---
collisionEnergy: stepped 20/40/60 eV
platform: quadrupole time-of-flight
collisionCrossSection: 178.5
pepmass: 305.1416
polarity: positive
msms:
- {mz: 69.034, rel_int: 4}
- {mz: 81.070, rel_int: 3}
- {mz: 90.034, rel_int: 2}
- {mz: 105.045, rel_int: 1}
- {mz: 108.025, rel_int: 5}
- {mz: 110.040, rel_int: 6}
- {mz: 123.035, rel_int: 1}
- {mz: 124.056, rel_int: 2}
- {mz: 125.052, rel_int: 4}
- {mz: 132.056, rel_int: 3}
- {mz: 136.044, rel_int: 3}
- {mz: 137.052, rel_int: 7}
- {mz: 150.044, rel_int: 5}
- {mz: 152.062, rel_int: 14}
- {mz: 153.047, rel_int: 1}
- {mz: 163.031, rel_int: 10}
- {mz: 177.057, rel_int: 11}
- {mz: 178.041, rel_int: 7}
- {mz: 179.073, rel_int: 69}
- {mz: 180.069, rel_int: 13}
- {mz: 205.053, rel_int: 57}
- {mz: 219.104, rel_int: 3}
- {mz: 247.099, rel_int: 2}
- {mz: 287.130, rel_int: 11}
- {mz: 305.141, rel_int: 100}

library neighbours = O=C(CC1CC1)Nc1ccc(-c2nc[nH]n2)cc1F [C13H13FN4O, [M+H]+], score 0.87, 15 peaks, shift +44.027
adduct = [M+H]+
formula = C15H17FN4O2
fragments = 205.053 C9H6FN4O+; 179.073 C8H8FN4+; 177.057 C8H6FN4+
smiles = CCC1OCCC1C(=O)Nc1ccc(-c2nc[nH]n2)cc1F
